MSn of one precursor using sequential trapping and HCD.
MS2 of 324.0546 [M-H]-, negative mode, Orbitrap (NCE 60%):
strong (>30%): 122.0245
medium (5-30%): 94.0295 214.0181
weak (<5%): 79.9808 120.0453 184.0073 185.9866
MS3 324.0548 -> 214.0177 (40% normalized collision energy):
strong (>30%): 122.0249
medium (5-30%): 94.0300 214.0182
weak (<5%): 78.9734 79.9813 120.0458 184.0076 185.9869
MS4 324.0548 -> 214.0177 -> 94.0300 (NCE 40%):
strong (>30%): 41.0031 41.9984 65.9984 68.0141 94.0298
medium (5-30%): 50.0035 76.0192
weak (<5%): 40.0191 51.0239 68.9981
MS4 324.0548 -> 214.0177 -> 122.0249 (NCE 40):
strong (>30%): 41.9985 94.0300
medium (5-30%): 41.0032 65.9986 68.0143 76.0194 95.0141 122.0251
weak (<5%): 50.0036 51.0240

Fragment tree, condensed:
C14H14NO6S- -(C6H6O2)-> C8H8NO4S- -(C3H4O3S)-> C5H4NO-
Assigned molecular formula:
C14H15NO6S
Top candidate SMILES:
O=C(O)C1C=CC(NS(=O)(=O)c2ccc3c(c2)OCCO3)C1
